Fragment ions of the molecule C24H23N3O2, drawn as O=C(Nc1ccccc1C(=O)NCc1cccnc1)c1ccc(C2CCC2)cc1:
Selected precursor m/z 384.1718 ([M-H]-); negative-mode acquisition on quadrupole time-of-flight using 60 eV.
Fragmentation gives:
S above 30% of base peak: m/z 103.0556 [C8H7-] 222.0926 [C15H12NO-] 192.0816 [C14H10N-] 220.0772 [C15H10NO-] 234.0689 [C14H8N3O-]
M 5-30%: m/z 194.0982 [C14H12N-] 118.0297 [C7H4NO-] 252.0764 [C14H10N3O2-] 234.0914 [C16H12NO-] 233.0842 [C16H11NO-] 237.1014 [C15H13N2O-] 247.0882 [C16H11N2O-] 219.0923 [C15H11N2-] 245.0731 [C16H9N2O-] 336.1141 [C22H14N3O-] 220.0839
Collision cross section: 198.1
